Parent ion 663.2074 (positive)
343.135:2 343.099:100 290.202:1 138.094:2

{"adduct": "[2M+Na]+", "formula": "C12H15F3N4O3", "smiles": "O=C(O)c1cc(NC(=O)C2CCCN(CC(F)(F)F)C2)n[nH]1", "instrument": "Bruker timsTOF Pro 2", "collision_energy": "40 eV", "ccs": "257.1"}
